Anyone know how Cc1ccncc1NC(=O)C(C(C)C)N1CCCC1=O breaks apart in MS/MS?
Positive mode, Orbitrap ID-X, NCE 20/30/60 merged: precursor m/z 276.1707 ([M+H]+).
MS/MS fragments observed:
STRONG: [140.1068 [C8H14NO+]]
MEDIUM: [86.0598 [C4H8NO+] / 276.1717 [C15H22N3O2+] / 168.1021 [C9H14NO2+] / 69.0332 [C4H5O+] / 98.0598 [C5H8NO+] / 72.0805 [C4H10N+] / 55.0541 [C4H7+]]
WEAK: [109.0758 [C6H9N2+] / 70.0649 [C4H8N+]]
